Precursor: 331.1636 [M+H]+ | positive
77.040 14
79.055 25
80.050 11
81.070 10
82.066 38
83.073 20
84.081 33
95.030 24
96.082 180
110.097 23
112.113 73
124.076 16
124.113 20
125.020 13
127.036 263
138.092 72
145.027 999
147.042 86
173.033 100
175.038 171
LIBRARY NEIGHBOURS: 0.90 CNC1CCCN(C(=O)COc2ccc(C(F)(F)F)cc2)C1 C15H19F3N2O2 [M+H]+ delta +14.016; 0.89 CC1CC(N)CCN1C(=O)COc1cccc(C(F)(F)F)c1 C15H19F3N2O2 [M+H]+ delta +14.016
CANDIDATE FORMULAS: C11H27N2O7P (+2.2 ppm), C16H21F3N2O2 (+2.5 ppm), C11H24F2N4O3S (+7.9 ppm), C15H29ClF2OS (-9.8 ppm); 47 CHNOPSFCl formulas within 10 ppm
FORMULA: C16H21F3N2O2
RDBE: 6
SMILES: c1(C(F)(F)F)cccc(OCC(=O)N2CCCC(C(C)N)C2)c1
INSTRUMENT: Bruker timsTOF Pro 2
COLLISION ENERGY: 60 eV
CCS: 176.1
